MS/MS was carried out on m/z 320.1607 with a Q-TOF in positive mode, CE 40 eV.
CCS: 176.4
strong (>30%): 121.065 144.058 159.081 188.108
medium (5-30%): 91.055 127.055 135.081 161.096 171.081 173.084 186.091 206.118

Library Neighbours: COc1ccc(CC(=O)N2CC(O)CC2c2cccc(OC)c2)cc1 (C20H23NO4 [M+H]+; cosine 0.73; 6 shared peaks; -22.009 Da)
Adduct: [M+H]+
Neutral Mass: 319.1532
Formula: C16H21N3O4
Fragments: 188.108 C12H14NO+; 159.081 C11H11O+; 121.065 C8H9O+
Diagnostic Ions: 91.055 = benzyl/tropylium
Smiles: COCc1noc(CN2CC(O)CC2c2cccc(OC)c2)n1
